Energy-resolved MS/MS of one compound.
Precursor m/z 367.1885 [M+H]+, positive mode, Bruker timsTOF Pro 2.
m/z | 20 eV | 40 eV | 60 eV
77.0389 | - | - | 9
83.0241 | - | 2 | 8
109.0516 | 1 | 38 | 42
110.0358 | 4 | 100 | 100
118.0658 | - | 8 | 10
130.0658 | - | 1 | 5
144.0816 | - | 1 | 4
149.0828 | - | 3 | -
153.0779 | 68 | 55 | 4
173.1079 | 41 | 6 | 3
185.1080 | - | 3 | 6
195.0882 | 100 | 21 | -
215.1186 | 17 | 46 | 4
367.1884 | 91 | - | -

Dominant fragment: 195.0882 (C8H11N4O2+) at low energy, 110.0358 (C4H4N3O+) at high energy.
Give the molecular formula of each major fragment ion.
215.1186 C13H15N2O+; 195.0882 C8H11N4O2+; 173.1079 C11H13N2+; 153.0779 C6H9N4O+; 110.0358 C4H4N3O+; 109.0516 C4H5N4+
Elemental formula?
C19H22N6O2
What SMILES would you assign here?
Cc1nn(-c2ccccc2)c(C)c1C1COCCN1C(=O)c1ncn(C)n1
What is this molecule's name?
3-(3,5-dimethyl-1-phenyl-1H-pyrazol-4-yl)-4-(1-methyl-1H-1,2,4-triazole-3-carbonyl)morpholine
